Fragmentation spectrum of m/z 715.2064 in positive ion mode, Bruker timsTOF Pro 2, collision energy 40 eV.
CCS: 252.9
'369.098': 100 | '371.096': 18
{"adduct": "[2M+Na]+", "neutral_mass": "346.1084", "formula": "C18H19ClN2O3"}
